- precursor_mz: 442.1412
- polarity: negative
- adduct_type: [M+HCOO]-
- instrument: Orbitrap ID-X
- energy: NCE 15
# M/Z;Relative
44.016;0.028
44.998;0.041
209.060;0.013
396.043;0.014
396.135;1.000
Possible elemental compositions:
C24H19N3O3 (+0.9 ppm), C16H29ClFN3OS2 (+1.4 ppm), C18H25Cl2N5O (-1.6 ppm); 63 CHNOPSFCl formulas within 5 ppm
Proposed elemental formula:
C24H19N3O3
Which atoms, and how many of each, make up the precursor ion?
C25H20N3O5-
Precursor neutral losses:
CH2O2 (formic acid from the adduct) to 396.135
Functional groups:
amide, ketone, benzene ring
Inferred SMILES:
Cn1nc(CNC(=O)c2ccccc2C(=O)c2ccccc2)c2ccccc2c1=O
